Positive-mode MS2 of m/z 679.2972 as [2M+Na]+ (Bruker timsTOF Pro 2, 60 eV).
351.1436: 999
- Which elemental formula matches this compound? C17H20N4O3
- Write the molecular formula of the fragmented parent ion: C34H40N8NaO6+
- Formula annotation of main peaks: 351.1436 C17H20N4NaO3+
